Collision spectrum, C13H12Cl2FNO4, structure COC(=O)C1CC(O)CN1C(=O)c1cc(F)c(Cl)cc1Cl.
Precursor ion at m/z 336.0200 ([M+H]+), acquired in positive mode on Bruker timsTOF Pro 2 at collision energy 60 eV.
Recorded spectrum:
strong (>30%): 162.952 [C6H2Cl2F+] 190.951
medium (5-30%): 127.983 [C6H2ClF+] 142.946
weak (<5%): 107.976 [C6HCl+] 126.975 [C6HClF+] 191.950
CCS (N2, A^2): 166.3
